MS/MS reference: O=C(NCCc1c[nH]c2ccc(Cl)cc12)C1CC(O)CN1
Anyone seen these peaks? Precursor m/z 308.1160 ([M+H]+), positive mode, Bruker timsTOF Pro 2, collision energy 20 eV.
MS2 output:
Product m/z,intensity,Annotation
86.0607,47.9,C4H8NO+
178.0428,47.1,C10H9ClN+
195.0693,38.4,C10H12ClN2+
290.1050,4.0,C15H17ClN3O+
308.1168,100.0,C15H19ClN3O2+
Collision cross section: 166.7
